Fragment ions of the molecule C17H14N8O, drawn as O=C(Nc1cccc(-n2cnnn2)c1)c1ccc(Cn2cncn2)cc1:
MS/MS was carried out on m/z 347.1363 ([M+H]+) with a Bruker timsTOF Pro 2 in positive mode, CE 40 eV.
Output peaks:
strong (>30%): 118.042 90.046 [C7H6+] 222.103
medium (5-30%): 89.039 [C7H5+] 221.080 207.085 180.081 [C13H10N+] 248.083
CCS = 175.8
